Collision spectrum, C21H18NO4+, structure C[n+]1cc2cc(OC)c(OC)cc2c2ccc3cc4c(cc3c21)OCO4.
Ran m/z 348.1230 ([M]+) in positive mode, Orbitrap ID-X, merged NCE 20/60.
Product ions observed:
MODERATE [5-30%]: 290.0821, 275.0948, 318.0769, 274.0871 | INTENSE [>30%]: 348.1228, 332.0924, 304.0976
